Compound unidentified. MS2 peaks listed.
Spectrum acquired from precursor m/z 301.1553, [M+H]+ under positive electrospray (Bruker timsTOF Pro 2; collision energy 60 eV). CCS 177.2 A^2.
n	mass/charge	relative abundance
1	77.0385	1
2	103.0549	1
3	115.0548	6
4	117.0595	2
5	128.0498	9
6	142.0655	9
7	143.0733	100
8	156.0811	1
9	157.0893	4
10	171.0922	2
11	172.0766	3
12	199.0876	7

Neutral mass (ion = [M+H]+): 301.1553 - 1.0073 = 300.1480 Da.
Mass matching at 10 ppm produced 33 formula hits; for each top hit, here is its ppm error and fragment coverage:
C17H20N2O3 +2.1 ppm, 98%
C15H22F2N2S +2.8 ppm, 77%
C11H21N6O2P +5.5 ppm, 81%
C15H17FN6 -6.2 ppm, 92%
C10H17FN8O2 +7.2 ppm, 86%
Note: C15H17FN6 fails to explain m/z 172.0766, but C17H20N2O3 accounts for it as C11H10NO+.
Assigned: C17H20N2O3; ppm error +2.1; rings + double bonds 9.
Here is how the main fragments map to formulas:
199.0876 C12H11N2O+, loss of C5H10O2
143.0733 C10H9N+, loss of C7H12NO3
142.0655 C10H8N+, loss of C7H13NO3
128.0498 C9H6N+, loss of C8H15NO3
Fragment-to-structure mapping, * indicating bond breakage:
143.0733 *c1ccc2nc(C)ccc2c1
142.0655 *c1ccc2nc(C)ccc2c1
128.0498 *c1ccc2nc(*)ccc2c1
Candidate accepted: CCCN(CC(=O)OC)C(=O)c1ccc2nc(C)ccc2c1, C17H20N2O3.
